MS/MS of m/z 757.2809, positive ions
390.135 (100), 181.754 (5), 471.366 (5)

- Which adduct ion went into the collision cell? [2M+Na]+
- Composition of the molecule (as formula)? C19H21N5OS
- Instrument: Bruker timsTOF Pro 2
- Which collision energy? 20 eV
- Collision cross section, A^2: 242.7
